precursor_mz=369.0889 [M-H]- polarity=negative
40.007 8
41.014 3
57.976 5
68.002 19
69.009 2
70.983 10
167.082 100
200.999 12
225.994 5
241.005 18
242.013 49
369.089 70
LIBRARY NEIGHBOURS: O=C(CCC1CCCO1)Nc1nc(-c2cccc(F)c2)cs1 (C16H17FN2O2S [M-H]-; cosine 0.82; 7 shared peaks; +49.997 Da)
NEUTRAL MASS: 370.0963
FORMULA: C17H17F3N2O2S
SMILES: CC1(C(=O)Nc2nc(-c3cccc(C(F)(F)F)c3)cs2)CCOCC1
INSTRUMENT: Orbitrap ID-X, MSn scans merged into one pseudo-MS2
COLLISION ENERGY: merged NCE 20/40/60
